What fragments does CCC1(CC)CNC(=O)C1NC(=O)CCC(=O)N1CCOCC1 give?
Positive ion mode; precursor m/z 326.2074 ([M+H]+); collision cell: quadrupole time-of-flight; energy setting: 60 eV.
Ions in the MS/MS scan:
tall (over 30%) | 114.0552 [C5H8NO2+], 142.0873 [C7H12NO2+], 70.0289 [C3H4NO+], 170.0820 [C8H12NO3+]
medium (5 to 30%) | 88.0756 [C4H10NO+], 114.0915 [C6H12NO+], 86.0596 [C4H8NO+]
short (up to 5%) | 100.1117 [C6H14N+], 70.0651 [C4H8N+], 98.0603 [C5H8NO+], 140.1069 [C8H14NO+], 97.1005 [C7H13+]
CCS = 177.6
